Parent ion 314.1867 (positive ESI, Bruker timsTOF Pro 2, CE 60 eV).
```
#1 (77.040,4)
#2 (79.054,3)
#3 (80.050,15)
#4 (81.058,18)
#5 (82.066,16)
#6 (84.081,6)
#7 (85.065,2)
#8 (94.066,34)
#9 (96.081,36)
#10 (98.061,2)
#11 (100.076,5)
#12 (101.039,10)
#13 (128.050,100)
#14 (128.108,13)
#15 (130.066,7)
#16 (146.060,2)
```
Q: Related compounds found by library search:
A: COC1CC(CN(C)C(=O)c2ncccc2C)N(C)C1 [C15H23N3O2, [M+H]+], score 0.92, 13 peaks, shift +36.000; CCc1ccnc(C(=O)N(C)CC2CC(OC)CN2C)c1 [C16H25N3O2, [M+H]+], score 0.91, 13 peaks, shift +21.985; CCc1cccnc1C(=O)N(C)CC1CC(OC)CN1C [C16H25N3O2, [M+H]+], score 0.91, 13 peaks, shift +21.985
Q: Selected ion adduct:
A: [M+H]+
Q: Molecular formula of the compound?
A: C18H23N3O2
Q: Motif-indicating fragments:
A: 77.040 = phenyl
Q: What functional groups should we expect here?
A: amide; methoxy; tertiary amine; benzene ring; pyridine; pyrrolidine
Q: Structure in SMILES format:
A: COC1CC(CN(C)C(=O)c2nccc3ccccc23)N(C)C1
